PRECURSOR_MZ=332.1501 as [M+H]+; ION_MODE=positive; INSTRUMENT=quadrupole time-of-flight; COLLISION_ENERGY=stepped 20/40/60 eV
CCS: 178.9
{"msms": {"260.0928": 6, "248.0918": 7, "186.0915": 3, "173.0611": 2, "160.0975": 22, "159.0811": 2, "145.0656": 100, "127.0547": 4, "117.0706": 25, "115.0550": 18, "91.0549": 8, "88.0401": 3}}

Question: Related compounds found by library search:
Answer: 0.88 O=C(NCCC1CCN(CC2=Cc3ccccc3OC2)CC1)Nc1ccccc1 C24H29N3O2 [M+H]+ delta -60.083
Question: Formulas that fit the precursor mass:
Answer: C11H21N7O3S (+0.5 ppm), C18H21NO5 (+2.6 ppm), C9H26N5O4PS (-4.5 ppm), C11H21F4N5S (-7.7 ppm); 43 CHNOPSFCl formulas within 10 ppm
Question: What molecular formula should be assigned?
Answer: C18H21NO5
Question: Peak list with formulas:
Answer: 160.0975 C7H14NO3+; 145.0656 C10H9O+; 117.0706 C9H9+; 115.0550 C9H7+; 91.0549 C7H7+
Question: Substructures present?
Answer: carboxylic acid; amide; benzene ring; furan
Question: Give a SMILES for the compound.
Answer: CC(C(=O)N(CC(=O)O)C1CCOCC1)c1cc2ccccc2o1
Question: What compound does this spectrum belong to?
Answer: 2-[2-(1-benzofuran-2-yl)-N-(oxan-4-yl)propanamido]acetic acid
